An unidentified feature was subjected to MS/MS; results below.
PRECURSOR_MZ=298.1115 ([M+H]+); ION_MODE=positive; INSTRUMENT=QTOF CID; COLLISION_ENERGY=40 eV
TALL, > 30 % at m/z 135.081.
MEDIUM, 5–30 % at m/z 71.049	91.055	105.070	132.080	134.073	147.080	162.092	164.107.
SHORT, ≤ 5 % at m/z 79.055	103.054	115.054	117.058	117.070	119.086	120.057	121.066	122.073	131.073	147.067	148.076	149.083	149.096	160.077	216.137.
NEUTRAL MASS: 297.1035
FRAGMENTS: 164.107 C10H14NO+, 162.092 C10H12NO+, 135.081 C9H11O+, 134.073 C9H10O+, 132.080 C9H10N+
DIAGNOSTIC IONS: 121.066 = methoxybenzyl; 91.055 = benzyl/tropylium
FORMULA: C14H19NO4S
RDBE: 6
GROUPS: methoxy; sulfonamide; benzene ring
SMILES: COc1ccc2c(c1)CN(S(=O)(=O)C1CCOC1)CC2
